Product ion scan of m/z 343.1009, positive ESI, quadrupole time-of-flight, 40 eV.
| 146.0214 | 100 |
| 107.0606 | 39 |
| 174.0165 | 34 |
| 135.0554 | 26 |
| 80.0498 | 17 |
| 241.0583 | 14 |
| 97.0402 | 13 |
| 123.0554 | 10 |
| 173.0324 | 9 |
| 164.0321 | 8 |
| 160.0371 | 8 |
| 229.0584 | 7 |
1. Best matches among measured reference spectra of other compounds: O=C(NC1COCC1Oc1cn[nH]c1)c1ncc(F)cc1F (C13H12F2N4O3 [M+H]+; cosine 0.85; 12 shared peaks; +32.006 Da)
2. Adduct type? [M+H]+
3. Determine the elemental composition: C14H13F3N4O3
4. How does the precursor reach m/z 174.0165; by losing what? C7H11N3O2
5. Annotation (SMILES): FC(F)(F)c1ccc(C(=O)NC2COCC2Oc2cn[nH]c2)nc1
